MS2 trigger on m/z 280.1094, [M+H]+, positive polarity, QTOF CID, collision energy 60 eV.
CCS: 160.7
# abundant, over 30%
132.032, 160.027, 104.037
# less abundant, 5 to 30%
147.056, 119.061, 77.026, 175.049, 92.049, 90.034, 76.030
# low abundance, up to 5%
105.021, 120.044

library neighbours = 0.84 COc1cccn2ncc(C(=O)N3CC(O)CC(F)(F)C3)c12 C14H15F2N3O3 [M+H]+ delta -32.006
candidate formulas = C13H14FN3O3 (+0.7 ppm), C14H18NO3P (-1.1 ppm), C8H17F4N3OS (-2.6 ppm), C8H14F5N3O2 (+5.4 ppm), C12H19ClFNO3 (-5.8 ppm); 26 CHNOPSFCl formulas within 10 ppm
formula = C13H14FN3O3
smiles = COc1cccc2c(C(=O)N3CC(F)(CO)C3)cnn12
name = (3-fluoro-1-{7-methoxypyrazolo[1,5-a]pyridine-3-carbonyl}azetidin-3-yl)methanol
